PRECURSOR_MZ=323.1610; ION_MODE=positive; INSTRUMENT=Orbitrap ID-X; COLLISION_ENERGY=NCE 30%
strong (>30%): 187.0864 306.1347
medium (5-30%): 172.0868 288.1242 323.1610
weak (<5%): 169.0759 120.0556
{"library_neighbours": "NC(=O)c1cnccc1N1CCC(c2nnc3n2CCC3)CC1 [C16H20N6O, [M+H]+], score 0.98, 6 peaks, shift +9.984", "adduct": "[M+H]+", "formula": "C17H18N6O", "smiles": "NC(=O)c1cnccc1N1CCC(c2nnc3ccccn23)CC1", "name": "4-(4-{[1,2,4]triazolo[4,3-a]pyridin-3-yl}piperidin-1-yl)pyridine-3-carboxamide"}
